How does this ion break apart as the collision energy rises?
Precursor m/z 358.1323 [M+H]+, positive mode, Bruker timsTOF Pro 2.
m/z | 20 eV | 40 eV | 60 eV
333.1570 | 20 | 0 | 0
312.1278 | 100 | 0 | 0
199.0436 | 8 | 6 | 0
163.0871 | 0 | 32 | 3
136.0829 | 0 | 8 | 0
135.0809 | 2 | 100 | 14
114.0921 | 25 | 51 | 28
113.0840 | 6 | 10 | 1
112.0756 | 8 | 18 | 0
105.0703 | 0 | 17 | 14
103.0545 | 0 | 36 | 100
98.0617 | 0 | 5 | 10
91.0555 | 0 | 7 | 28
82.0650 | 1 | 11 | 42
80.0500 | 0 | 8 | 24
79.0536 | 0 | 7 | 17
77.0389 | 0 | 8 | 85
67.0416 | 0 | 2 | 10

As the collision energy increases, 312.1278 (C15H22NO4S+) gives way to 103.0545 (C8H7+) as the dominant ion.
1. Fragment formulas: 312.1278 C15H22NO4S+; 135.0809 C9H11O+; 114.0921 C6H12NO+; 112.0756 C6H10NO+; 105.0703 C8H9+; 103.0545 C8H7+; 91.0555 C7H7+; 82.0650 C5H8N+
2. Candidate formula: C16H23NO6S
3. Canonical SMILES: COCCc1ccc(S(=O)(=O)N2CCCC2(COC)C(=O)O)cc1
